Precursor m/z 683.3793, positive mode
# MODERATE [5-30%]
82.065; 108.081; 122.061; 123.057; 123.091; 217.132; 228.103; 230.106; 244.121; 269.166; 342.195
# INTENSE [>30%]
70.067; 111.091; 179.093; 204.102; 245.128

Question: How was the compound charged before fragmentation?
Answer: [2M+H]+
Question: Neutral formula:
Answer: C18H23N5O2
Question: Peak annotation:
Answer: 179.093 C8H11N4O+, 108.081 C7H10N+, 70.067 C4H8N+
Question: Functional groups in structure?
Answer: amide; secondary amine; benzene ring; pyrrolidine
Question: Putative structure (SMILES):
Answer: Cc1cc(C)c2c(c1)N(C(=O)c1nnn(C3CCNC3)c1C)CCO2
Question: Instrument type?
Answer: Bruker timsTOF Pro 2
Question: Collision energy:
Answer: 60 eV
Question: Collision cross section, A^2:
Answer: 256.2
